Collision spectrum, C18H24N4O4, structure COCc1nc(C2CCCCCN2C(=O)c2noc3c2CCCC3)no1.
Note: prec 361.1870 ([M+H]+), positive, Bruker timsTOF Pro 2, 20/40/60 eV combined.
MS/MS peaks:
- Strong (> 30 %): 247.146
- Medium (5–30 %): 96.082, 219.150, 361.188
- Weak (≤ 5 %): 98.097, 150.056, 205.135, 230.119
Ion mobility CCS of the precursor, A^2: 183.5
